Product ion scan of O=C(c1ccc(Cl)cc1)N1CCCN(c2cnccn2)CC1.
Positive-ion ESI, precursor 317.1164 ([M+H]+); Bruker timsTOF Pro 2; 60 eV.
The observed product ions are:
74.0162/3(C6H2+) 75.0237/10(C6H3+) 111.0001/100(C6H4Cl+) 138.9952/37(C7H4ClO+) 139.0072/5
